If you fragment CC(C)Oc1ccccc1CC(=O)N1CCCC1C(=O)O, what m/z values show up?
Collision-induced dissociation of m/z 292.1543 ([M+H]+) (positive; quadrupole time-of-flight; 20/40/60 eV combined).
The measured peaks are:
116.071 100
250.108 90
107.050 89
135.045 42
70.066 22
77.039 20
79.055 19
292.155 14
